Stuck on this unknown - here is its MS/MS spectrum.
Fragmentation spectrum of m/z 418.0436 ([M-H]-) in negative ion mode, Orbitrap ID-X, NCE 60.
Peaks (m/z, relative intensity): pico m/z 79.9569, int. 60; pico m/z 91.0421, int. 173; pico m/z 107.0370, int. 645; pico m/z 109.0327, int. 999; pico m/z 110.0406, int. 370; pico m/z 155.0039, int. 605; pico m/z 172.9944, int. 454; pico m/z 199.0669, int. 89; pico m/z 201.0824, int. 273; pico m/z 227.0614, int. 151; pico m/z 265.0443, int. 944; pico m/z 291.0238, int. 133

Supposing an [M-H]- ion, M works out to 418.0436 + 1.0073 = 419.0509 Da.
134 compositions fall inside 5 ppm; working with C19H15ClFN3O3S (+0.5 ppm; RDBE 13).
Proposed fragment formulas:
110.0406 C6H5FN-, loss of C13H9ClN2O3S
91.0421 C6H5N-, loss of C13H9ClFN2O3S
79.9569 O3S-, loss of C19H14ClFN3
Which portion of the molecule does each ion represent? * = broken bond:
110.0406 *Nc1ccc(F)cc1
What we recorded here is 4-{[(4-chloroanilino)carbonyl]amino}-N-(4-fluorophenyl)benzenesulfonamide, with formula C19H15ClFN3O3S and SMILES O=C(Nc1ccc(Cl)cc1)Nc1ccc(S(=O)(=O)Nc2ccc(F)cc2)cc1.
